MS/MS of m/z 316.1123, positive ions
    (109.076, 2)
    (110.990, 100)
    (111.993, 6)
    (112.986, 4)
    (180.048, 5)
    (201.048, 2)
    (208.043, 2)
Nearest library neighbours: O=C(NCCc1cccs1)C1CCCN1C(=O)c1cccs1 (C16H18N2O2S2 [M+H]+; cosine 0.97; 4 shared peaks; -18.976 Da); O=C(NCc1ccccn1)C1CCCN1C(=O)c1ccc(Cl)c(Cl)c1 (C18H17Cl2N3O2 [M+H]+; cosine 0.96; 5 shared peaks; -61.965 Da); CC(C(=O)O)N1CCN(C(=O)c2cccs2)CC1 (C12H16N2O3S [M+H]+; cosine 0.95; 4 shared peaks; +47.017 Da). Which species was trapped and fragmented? [M+H]+. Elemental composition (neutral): C16H17N3O2S. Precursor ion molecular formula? C16H18N3O2S+. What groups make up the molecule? amide; pyridine; pyrrolidine; thiophene. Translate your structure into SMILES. Cc1ccnc(NC(=O)C2CCCN2C(=O)c2cccs2)c1. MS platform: Bruker timsTOF Pro 2. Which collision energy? 40 eV. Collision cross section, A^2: 173.1.
